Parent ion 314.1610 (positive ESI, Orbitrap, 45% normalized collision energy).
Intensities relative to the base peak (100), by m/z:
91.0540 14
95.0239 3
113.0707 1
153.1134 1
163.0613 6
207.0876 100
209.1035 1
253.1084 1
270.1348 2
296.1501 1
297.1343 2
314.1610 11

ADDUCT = [M+H]+
NEUTRAL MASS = 313.1539
PRECURSOR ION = C16H20N5O2+
FRAGMENTS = 207.0876 C9H11N4O2+; 163.0613 C7H7N4O+; 91.0540 C7H7+
DIAGNOSTIC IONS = 91.0540 = benzyl/tropylium
FORMULA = C16H19N5O2
RDBE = 10
GROUPS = amide; aniline nitrogen; benzene ring; morpholine; pyrimidine
NAME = 4-AMINO-N-BENZYL-2-(MORPHOLIN-4-YL)PYRIMIDINE-5-CARBOXAMIDE
SMILES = n1cc(C(=O)NCc2ccccc2)c(N)nc1N1CCOCC1
